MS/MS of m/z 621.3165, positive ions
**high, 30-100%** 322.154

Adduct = [2M+Na]+
Formula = C17H21N3O2
Rdbe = 9
Instrument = Bruker timsTOF Pro 2
Collision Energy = 20/40/60 eV combined
Ccs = 266.8
